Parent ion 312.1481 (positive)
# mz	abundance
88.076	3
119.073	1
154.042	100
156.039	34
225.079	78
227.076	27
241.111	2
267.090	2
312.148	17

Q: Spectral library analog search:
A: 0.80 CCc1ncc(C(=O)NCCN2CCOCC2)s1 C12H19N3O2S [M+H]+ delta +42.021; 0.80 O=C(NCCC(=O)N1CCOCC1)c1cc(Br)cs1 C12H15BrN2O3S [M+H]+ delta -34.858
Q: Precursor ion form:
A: [M+H]+
Q: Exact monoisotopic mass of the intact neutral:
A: 311.1401
Q: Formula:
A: C15H22ClN3O2
Q: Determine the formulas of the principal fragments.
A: 225.079 C11H14ClN2O+; 154.042 C8H9ClN+
Q: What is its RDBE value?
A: 6
Q: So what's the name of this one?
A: 1-[2-(4-chlorophenyl)-2-(morpholin-4-yl)ethyl]-3-ethylurea
Q: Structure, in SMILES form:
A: CCNC(=O)NCC(c1ccc(Cl)cc1)N1CCOCC1
Q: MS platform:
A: Bruker timsTOF Pro 2
Q: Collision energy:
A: 20 eV
Q: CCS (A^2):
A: 173.6
